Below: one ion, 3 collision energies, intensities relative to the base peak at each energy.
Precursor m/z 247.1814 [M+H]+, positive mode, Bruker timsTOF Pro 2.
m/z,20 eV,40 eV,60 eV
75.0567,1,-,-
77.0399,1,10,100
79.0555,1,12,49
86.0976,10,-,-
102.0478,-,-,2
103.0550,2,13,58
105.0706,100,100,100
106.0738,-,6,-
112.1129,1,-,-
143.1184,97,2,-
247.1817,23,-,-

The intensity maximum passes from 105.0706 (C8H9+) at low energy to 77.0399 (C6H5+) at high energy.
Formula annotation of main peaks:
143.1184 C7H15N2O+; 105.0706 C8H9+; 103.0550 C8H7+; 79.0555 C6H7+; 77.0399 C6H5+
What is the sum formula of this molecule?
C15H22N2O
Structure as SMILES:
CNC(=O)N(CC1CCC1)C(C)c1ccccc1
